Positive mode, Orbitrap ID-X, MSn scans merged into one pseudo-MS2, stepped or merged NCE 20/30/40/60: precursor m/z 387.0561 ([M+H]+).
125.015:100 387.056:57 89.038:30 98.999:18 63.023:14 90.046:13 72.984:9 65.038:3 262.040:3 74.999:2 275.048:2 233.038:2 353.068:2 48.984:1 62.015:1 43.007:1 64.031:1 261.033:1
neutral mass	386.0492
formula	C19H15ClN2O3S
diagnostic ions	125.015 = chlorobenzyl
smiles	O=c1c(SCc2cccc(Cl)c2)nccn1-c1ccc2c(c1)OCCO2
